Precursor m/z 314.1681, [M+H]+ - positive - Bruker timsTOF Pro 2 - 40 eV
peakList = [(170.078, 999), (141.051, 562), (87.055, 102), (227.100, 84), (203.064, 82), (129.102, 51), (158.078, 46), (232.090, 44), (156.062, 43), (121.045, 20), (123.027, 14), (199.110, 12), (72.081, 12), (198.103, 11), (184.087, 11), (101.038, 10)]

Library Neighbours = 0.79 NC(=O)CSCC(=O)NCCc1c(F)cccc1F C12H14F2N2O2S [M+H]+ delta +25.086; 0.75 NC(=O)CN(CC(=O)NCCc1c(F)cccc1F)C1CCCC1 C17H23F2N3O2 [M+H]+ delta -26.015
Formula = C15H21F2N3O2
Precursor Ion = C15H22F2N3O2+
Groups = amide; tertiary amine; benzene ring; aryl fluoride
Smiles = CC(C)N(CC(N)=O)CC(=O)NCCc1c(F)cccc1F
